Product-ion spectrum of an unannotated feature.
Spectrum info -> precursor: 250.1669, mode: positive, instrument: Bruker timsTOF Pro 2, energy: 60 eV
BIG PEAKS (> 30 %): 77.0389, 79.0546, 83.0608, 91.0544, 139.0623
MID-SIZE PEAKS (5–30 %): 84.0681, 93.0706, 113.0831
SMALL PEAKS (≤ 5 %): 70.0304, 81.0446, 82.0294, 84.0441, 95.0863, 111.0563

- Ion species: [M+H]+
- What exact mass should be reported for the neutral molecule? 249.1590
- Peak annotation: 139.0623 C5H7N4O+, 91.0544 C7H7+, 83.0608 C4H7N2+, 79.0546 C6H7+, 77.0389 C6H5+
- Loss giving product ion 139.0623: C7H13N
- Candidate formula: C12H19N5O
- Compute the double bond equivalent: 6
- Elucidated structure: Cc1c(NC(=O)NC2CC3(CCC3)C2)nnn1C
